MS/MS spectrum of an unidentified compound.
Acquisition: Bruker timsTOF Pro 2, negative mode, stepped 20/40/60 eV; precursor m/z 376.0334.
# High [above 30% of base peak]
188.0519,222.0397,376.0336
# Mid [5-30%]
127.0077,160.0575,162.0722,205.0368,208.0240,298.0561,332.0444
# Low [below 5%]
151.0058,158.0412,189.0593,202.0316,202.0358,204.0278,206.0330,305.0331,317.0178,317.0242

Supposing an [M-H]- ion, M works out to 376.0334 + 1.0073 = 377.0407 Da.
Formula: C17H13ClFN3O2S, +1.5 ppm, RDBE 12 (one of 167 candidates at 10 ppm).
Formulas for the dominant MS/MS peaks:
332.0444 C16H12ClFN3S-, loss of CO2
222.0397 C11H9FNOS-, loss of C6H3ClN2O
208.0240 C10H7FNOS-, loss of C7H5ClN2O
205.0368 C11H8FNS-, loss of C6H4ClN2O2
Putative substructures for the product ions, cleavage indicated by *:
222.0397 *Cn1c(-c2ccc(F)cc2)c(C)sc1=O
208.0240 *n1c(-c2ccc(F)cc2)c(C)sc1=O
Identity: N-(5-chloropyridin-2-yl)-2-[4-(4-fluorophenyl)-5-methyl-2-oxo-2,3-dihydro-1,3-thiazol-3-yl]acetamide, C17H13ClFN3O2S, structure Cc1sc(=O)n(CC(=O)Nc2ccc(Cl)cn2)c1-c1ccc(F)cc1.
